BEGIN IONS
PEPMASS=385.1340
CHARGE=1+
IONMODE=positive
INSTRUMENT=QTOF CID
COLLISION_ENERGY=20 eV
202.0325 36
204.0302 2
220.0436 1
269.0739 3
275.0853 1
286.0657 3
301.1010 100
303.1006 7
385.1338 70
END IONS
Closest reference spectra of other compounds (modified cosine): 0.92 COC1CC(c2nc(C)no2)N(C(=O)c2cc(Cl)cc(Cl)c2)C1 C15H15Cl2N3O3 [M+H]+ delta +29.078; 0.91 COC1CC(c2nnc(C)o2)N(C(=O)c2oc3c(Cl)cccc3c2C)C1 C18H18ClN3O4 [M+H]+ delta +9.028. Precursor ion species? [M+H]+. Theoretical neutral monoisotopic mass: 384.1256. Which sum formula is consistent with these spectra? C19H20N4O3S. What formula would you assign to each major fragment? 301.1010 C16H17N2O2S+; 269.0739 C15H13N2OS+; 202.0325 C11H8NOS+. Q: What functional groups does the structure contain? amide, methoxy, benzene ring, pyrrolidine, thiazole. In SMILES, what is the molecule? COC1CC(c2nnc(C)o2)N(C(=O)c2csc(Cc3ccccc3)n2)C1.
